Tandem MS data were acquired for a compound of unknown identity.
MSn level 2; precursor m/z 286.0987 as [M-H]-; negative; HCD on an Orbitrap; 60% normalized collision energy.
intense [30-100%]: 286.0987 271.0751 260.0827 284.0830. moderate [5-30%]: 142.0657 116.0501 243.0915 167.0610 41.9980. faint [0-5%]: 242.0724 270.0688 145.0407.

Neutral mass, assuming [M-H]-: 286.0987 + 1.0073 = 287.1060 Da.
Of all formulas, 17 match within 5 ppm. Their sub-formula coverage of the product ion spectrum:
C18H13N3O +0.4 ppm, 99%
C7H18FN5O4S -1.3 ppm, 96%
C8H11F2N9O +1.8 ppm, 99%
C10H17N5O3S +2.7 ppm, 99%
C15H14FN3O2 -3.6 ppm, 97%
Tie-break: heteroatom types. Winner C18H13N3O (+0.4 ppm, RDBE 14); runner-up C8H11F2N9O needs more element kinds.
Annotated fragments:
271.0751 C17H9N3O-, loss of CH3
260.0827 C16H10N3O-, loss of acetylene (C2H2)
142.0657 C10H8N-, loss of C8H4N2O
116.0501 C8H6N-, loss of C10H6N2O
41.9980 CNO-, loss of C17H12N2; cyanate
Rough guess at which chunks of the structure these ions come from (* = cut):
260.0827 *c1c(-c2cc3ccncc3c(=O)n2*)[nH]c2ccccc12
142.0657 *CCc1c(*)[nH]c2ccccc12
116.0501 *c1[nH]c2ccccc2c1*
The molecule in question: Parvine (C18H13N3O), SMILES c1ccc2c3c([nH]c2c1)-c1cc2ccncc2c(=O)n1CC3.
Q: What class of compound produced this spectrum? Indoles and derivatives
